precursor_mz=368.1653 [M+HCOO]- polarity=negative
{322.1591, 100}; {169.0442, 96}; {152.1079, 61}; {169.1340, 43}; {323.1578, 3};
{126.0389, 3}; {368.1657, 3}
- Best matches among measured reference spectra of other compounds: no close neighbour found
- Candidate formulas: C16H25N3O2S (+1.1 ppm), C11H26ClN7S (+3.7 ppm), C9H22FN9OS (+5.9 ppm), C18H23F2NO2 (-8.0 ppm); 27 CHNOPSFCl formulas within 10 ppm
- Give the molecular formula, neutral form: C16H25N3O2S
- Which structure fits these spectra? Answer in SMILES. Cc1ccc(CNC(=O)NCCC(=O)NC2CCCCC2)s1
- Instrument: Bruker timsTOF Pro 2
- CE: 20 eV
- Collision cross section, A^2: 190.6
